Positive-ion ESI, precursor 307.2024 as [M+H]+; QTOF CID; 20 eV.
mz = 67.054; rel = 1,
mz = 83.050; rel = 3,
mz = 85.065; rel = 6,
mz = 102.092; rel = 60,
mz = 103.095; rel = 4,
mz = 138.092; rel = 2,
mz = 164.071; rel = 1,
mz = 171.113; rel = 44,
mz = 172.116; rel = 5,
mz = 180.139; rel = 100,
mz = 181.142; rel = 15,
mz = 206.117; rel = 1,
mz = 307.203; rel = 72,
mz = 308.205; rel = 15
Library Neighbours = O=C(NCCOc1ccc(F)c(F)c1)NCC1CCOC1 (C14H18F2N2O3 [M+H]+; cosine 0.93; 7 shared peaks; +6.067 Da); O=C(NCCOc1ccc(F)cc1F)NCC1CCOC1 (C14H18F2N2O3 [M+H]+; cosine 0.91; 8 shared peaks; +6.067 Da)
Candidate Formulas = C17H26N2O3 (+2.6 ppm), C15H23FN6 (-5.6 ppm), C17H26F4 (-6.3 ppm), C17H29ClF2 (+8.3 ppm); 14 CHNOPSFCl formulas within 10 ppm
Formula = C17H26N2O3
Smiles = CC(C)c1ccccc1OCCNC(=O)NCC1CCOC1
Name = 3-[(oxolan-3-yl)methyl]-1-{2-[2-(propan-2-yl)phenoxy]ethyl}urea
